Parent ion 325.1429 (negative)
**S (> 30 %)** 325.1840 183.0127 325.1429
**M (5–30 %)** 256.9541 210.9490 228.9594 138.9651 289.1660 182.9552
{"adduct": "[M+Cl]-", "formula": "C15H22N4O2", "fragments": "289.1660 C15H21N4O2-", "smiles": "Cc1nccc(NC2COCCC2NC(=O)C2CC2C)n1", "name": "2-methyl-N-[(3S,4S)-3-[(2-methylpyrimidin-4-yl)amino]oxan-4-yl]cyclopropane-1-carboxamide", "instrument": "Orbitrap ID-X", "collision_energy": "NCE 15/20/60 merged"}
